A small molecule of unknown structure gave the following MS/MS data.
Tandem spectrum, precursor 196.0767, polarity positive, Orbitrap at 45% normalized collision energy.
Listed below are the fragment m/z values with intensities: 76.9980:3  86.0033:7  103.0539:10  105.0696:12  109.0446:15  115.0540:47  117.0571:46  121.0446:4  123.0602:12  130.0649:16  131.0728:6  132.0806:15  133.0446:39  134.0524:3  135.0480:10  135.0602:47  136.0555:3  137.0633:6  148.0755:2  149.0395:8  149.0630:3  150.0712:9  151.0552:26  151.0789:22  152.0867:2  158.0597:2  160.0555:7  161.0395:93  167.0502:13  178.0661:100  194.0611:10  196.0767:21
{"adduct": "[M+H]+", "formula": "C10H10FNO2", "smiles": "O=C(O)c1cc(F)cc2c1CNCC2"}
